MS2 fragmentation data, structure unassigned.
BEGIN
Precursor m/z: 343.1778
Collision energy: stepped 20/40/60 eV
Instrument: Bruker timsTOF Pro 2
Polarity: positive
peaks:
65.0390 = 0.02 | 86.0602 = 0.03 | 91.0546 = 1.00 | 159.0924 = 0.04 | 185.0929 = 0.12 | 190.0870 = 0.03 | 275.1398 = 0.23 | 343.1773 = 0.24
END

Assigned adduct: [M+H]+. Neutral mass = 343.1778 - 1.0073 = 342.1705 Da.
Taking C18H22N4O3 from the 46 candidates at 10 ppm (+3.9 ppm error, RDBE 10).
Taking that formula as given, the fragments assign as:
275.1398 C15H19N2O3+, loss of C3H4N2
190.0870 C11H12NO2+, loss of C7H11N3O
185.0929 C8H13N2O3+, loss of C10H10N2
159.0924 C10H11N2+, loss of C8H12N2O3
91.0546 C7H7+, loss of C11H16N4O3; benzyl/tropylium
Structural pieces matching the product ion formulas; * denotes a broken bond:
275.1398 *CC(C)NC(=O)C1COCC(=O)N1Cc1ccccc1
190.0870 *C1COCC(=O)N1Cc1ccccc1
91.0546 *Cc1ccccc1
The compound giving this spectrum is 4-benzyl-5-oxo-N-[1-(1H-pyrazol-1-yl)propan-2-yl]morpholine-3-carboxamide, C18H22N4O3, SMILES CC(Cn1cccn1)NC(=O)C1COCC(=O)N1Cc1ccccc1.
